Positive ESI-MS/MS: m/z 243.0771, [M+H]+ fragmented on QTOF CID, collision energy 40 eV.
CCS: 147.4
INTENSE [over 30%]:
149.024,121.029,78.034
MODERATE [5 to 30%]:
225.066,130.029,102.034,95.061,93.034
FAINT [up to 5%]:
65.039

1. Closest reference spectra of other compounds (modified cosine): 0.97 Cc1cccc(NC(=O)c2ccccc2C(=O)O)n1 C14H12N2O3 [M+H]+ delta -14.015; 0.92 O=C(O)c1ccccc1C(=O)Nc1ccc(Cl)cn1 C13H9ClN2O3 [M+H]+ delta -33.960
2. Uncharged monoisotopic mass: 242.0691
3. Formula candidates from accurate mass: C6H16ClN4O2P (-0.5 ppm), C5H12ClFN6O2 (+1.6 ppm), C13H10N2O3 (+2.8 ppm), C9H14F3O2P (+6.1 ppm), C7H11N6O2P (+7.1 ppm); 22 CHNOPSFCl formulas within 10 ppm
4. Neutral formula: C13H10N2O3
5. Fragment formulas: 149.024 C8H5O3+; 121.029 C7H5O2+; 78.034 C5H4N+
6. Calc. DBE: 10
7. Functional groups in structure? carboxylic acid; amide; benzene ring; pyridine
8. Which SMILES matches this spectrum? O=C(O)c1ccccc1C(=O)Nc1ccccn1
